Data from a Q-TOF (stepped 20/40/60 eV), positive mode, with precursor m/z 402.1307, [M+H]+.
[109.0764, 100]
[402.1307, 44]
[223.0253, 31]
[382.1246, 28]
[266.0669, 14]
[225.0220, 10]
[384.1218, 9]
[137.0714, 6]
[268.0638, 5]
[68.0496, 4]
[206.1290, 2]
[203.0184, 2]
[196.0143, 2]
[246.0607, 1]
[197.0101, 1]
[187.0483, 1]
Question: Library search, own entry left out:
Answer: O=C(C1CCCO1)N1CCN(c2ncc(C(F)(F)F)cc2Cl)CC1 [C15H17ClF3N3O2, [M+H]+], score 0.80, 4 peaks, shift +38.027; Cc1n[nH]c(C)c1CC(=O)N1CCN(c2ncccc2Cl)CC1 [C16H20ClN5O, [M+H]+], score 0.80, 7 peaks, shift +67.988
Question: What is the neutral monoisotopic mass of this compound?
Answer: 401.1230
Question: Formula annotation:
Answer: C17H19ClF3N5O
Question: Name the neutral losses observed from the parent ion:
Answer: FH (hydrogen fluoride) to 382.1246
Question: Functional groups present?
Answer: amide, pyridine, piperazine, pyrazole, trifluoromethyl, aryl chloride
Question: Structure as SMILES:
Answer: C1CN(C(=O)Cc2c(C)n[nH]c2C)CCN1c1ncc(C(F)(F)F)cc1Cl
